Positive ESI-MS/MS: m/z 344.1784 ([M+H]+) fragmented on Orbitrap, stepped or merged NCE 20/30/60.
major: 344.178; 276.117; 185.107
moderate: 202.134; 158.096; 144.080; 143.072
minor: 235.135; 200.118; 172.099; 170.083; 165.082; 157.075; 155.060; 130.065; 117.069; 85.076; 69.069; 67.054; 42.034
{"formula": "C19H25N3OS", "fragments": "276.117 C14H18N3OS+, 185.107 C12H13N2+, 144.080 C10H10N+", "rdbe": "9", "groups": "amide; thioether; benzene ring; pyrazole", "name": "2-(cyclopentylsulfanyl)-N-{2-[4-(1-methyl-1H-pyrazol-4-yl)phenyl]ethyl}acetamide", "smiles": "Cn1cc(-c2ccc(CCNC(=O)CSC3CCCC3)cc2)cn1"}
